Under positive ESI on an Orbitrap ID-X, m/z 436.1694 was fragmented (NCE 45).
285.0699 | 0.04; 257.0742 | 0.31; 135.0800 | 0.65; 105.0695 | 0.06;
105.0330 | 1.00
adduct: [M+H]+
formula: C24H25N3O3S
fragments: 257.0742 C14H13N2OS+; 135.0800 C9H11O+; 105.0330 C7H5O+
diagnostic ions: 105.0330 = benzoyl
smiles: COc1ccccc1CCNC(=O)C1CCCc2sc(NC(=O)c3ccccc3)nc21
